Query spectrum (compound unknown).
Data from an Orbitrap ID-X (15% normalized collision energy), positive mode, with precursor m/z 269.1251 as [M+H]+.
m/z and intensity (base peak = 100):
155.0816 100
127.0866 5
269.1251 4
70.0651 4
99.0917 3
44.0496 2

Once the [M+H]+ adduct is accounted for, M = 269.1251 - 1.0073 = 268.1178 Da.
Mass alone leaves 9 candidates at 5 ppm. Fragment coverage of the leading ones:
C8H17FN4O5 -1.8 ppm, 12%
C11H16N4O4 +2.5 ppm, 100%
C9H21N2O5P -3.7 ppm, 12%
With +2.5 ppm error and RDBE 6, C11H16N4O4 fits the fragments better than the alternatives.
Here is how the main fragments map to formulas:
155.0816 C7H11N2O2+, loss of C4H6N2O2
127.0866 C6H11N2O+, loss of C5H6N2O3
70.0651 C4H8N+, loss of C7H9N3O4
How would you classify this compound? Organic acids and derivatives > Carboxylic acids and derivatives > Amino acids, peptides, and analogues
Final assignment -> Dexrazoxane, C11H16N4O4, CC(CN1CC(=O)NC(=O)C1)N1CC(=O)NC(=O)C1
